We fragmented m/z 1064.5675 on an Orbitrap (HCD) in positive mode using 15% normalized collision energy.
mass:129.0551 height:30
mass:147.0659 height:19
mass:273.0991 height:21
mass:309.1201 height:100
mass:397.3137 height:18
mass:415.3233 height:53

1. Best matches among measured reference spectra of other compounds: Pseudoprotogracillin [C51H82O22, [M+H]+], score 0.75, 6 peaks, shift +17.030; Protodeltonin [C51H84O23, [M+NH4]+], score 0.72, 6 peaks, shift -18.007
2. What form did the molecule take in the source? [M+NH4]+
3. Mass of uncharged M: 1046.5298
4. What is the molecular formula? C51H82O22
5. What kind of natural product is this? Terpenoids; Steroids; Spirostane steroids
6. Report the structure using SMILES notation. C1C2=CCC3C(CCC4(C)C3CC3OC5(CCC(C)CO5)C(C)C34)C2(C)CCC1OC1OC(CO)C(OC2OC(CO)C(O)C(OC3OC(CO)C(O)C(O)C3O)C2O)C(O)C1OC1OC(C)C(O)C(O)C1O
7. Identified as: Zingiberen newsaponin
8. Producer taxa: Balanites aegyptiaca, Dioscorea zingiberensis and others
